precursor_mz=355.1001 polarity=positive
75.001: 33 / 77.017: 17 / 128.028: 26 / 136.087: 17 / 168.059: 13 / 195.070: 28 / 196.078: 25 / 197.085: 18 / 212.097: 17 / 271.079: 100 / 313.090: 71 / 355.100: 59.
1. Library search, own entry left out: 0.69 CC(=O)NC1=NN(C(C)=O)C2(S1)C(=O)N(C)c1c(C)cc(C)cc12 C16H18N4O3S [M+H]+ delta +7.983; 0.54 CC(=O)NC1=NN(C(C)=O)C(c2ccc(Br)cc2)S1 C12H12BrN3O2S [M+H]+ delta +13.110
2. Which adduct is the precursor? [M+H]+
3. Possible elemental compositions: C13H18N6O2S2 (-1.2 ppm), C13H24ClN2O3PS (-1.6 ppm), C8H18F4N6OS2 (+2.4 ppm), C15H13F3N4O3 (-3.3 ppm); 61 CHNOPSFCl formulas within 5 ppm
4. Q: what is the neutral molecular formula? C13H18N6O2S2
5. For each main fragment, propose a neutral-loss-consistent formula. 313.090 C11H17N6OS2+; 271.079 C9H15N6S2+; 168.059 C7H10N3S+; 128.028 C4H6N3S+
6. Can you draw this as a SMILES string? n1nc(CCCCCc2nnc(NC(C)=O)s2)sc1NC(C)=O
7. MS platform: Orbitrap ID-X, MSn scans merged into one pseudo-MS2
8. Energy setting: stepped or merged NCE 20/30/40/60
